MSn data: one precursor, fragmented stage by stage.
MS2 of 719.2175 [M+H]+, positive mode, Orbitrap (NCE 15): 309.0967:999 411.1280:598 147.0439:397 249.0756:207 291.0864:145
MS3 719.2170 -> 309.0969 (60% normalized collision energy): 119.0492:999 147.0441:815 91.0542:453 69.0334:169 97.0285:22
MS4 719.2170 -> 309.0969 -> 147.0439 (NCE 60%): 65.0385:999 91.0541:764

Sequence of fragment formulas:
C34H39O17+ -(C19H22O10)-> C15H17O7+ -(C6H10O5)-> C9H7O2+
1. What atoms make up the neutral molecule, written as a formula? C34H38O17
2. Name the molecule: Aloenin B
3. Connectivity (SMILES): OCC1OC(Oc2cc(OC3OC(CO)C(O)C(O)C3O)cc(C)c2-c2cc(OC)cc(=O)o2)C(OC(=O)C=Cc2ccc(O)cc2)C(O)C1O
4. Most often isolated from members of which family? Asphodelaceae
